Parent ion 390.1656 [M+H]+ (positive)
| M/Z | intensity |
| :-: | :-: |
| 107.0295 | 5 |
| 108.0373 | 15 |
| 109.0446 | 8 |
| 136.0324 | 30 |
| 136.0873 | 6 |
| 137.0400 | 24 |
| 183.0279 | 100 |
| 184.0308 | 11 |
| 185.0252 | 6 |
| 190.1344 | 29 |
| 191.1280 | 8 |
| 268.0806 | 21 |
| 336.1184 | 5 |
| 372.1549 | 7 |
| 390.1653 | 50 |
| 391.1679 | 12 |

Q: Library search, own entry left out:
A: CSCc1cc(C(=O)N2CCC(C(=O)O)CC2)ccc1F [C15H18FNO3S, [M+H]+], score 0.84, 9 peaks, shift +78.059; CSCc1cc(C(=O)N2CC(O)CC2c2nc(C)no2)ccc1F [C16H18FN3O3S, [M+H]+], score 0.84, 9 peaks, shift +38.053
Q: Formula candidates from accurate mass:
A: C20H24FN3O2S (+2.6 ppm), C15H27N5O3S2 (+7.2 ppm), C19H32ClNOS2 (-7.9 ppm); 105 CHNOPSFCl formulas within 10 ppm
Q: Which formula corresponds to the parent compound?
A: C20H24FN3O2S
Q: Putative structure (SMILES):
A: CSCc1cc(C(=O)NC2CCOC2c2cnn(CC3CC3)c2)ccc1F
Q: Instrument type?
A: Bruker timsTOF Pro 2
Q: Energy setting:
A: 20/40/60 eV combined
Q: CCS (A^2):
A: 204.2
